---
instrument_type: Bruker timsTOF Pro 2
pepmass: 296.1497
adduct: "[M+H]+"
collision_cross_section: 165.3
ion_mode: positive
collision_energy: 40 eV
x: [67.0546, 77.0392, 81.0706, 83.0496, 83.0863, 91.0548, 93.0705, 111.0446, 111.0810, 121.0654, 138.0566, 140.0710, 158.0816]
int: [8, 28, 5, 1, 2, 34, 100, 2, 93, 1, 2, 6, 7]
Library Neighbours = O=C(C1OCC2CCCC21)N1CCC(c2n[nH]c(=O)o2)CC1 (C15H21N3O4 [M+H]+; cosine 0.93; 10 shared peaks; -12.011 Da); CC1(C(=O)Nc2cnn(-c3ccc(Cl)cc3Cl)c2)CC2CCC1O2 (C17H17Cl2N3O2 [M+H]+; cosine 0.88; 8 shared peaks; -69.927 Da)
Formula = C15H21NO5
Groups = carboxylic acid; amide; pyrrolidine
Smiles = C1N(C(=O)C2OCC3CCCC32)CC2COCC12C(=O)O
